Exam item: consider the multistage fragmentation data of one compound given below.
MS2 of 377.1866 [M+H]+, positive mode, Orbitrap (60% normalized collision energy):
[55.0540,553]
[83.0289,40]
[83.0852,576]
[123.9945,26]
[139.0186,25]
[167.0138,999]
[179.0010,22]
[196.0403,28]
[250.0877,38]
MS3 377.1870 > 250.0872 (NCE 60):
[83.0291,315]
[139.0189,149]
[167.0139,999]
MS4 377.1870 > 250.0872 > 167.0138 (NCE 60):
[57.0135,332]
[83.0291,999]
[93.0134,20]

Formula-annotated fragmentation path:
C20H26FN2O4+ -(C7H13NO)-> C13H13FNO3+ -(C5H9N)-> C8H4FO3+
Which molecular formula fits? C20H25FN2O4. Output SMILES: O=C(O)c1ccc(C(=O)N2CCC(NC(=O)C3CCCCC3)CC2)c(F)c1.
